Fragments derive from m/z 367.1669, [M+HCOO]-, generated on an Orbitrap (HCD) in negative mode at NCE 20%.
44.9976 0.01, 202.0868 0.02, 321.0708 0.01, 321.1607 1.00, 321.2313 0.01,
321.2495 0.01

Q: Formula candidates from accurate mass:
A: C20H22N2O2 (+1.8 ppm), C17H23FN2O3 (-1.8 ppm), C12H23F5N2O2 (+2.3 ppm), C10H23FN8OS (-3.9 ppm), C19H27ClO2 (-3.9 ppm); 15 CHNOPSFCl formulas within 5 ppm
Q: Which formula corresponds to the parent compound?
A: C20H22N2O2
Q: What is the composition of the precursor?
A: C21H23N2O4-
Q: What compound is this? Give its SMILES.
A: c1(NC(=O)C2CC(=O)N(Cc3ccccc3)C2)c(C)cccc1C
